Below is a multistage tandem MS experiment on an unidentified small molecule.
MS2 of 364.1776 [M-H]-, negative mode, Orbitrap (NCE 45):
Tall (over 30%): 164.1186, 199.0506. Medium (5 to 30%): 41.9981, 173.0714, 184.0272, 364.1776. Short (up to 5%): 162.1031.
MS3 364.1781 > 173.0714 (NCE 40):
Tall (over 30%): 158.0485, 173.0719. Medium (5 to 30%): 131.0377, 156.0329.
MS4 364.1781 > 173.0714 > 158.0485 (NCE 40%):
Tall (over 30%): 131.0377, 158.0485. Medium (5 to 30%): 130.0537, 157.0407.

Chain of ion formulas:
C20H22N5O2- -(C10H13N3O)-> C10H9N2O- -(CH3)-> C9H6N2O-
1. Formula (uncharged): C20H23N5O2
2. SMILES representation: n1(C)c(=O)ccc2ccc(NC(=O)N3CCC(c4cn[nH]c4C)CC3)cc21
